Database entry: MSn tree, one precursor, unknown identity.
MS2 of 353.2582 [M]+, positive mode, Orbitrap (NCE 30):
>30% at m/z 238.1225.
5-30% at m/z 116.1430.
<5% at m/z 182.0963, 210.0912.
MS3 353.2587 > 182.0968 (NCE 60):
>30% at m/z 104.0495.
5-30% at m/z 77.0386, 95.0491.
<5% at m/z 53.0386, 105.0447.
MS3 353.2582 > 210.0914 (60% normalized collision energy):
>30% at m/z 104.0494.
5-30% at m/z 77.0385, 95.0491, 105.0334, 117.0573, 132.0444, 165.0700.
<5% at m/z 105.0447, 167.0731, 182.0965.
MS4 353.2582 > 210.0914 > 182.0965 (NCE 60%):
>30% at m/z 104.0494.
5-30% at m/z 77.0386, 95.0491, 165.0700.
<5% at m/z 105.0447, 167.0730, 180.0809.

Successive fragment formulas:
C23H33N2O+ -(C10H21NO)-> C13H12N+
C23H33N2O+ -(C9H21N)-> C14H12NO+ -(CO)-> C13H12N+
{"formula": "C23H33N2O+", "smiles": "CC(C)[N+](C)(CCC(C(N)=O)(c1ccccc1)c1ccccc1)C(C)C", "name": "isopropamide"}
